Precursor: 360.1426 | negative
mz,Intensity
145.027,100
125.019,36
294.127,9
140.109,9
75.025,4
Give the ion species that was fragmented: [M+HCOO]-. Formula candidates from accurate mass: C16H20F3NO2 (-0.7 ppm), C12H27FNO3PS (+3.4 ppm), C19H22FNS (-4.1 ppm), C13H22ClN5O2 (-5.7 ppm), C13H24ClF2NO3 (+9.9 ppm); 35 CHNOPSFCl formulas within 10 ppm. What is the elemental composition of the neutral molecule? C16H20F3NO2. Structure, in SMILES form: O=C(NCC1CCCC(CO)C1)c1cccc(C(F)F)c1F. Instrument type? Bruker timsTOF Pro 2. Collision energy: 40 eV. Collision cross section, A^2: 181.3.
